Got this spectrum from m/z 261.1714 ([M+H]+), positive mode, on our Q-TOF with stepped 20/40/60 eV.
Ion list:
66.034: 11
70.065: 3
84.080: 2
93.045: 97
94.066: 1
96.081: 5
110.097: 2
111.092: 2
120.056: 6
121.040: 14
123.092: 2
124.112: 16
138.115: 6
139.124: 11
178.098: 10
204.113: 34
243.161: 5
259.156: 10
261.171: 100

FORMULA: C14H20N4O
NAME: 6-{3-methyl-octahydropyrrolo[1,2-a]pyrazine-2-carbonyl}pyridin-2-amine
SMILES: CC1CN2CCCC2CN1C(=O)c1cccc(N)n1
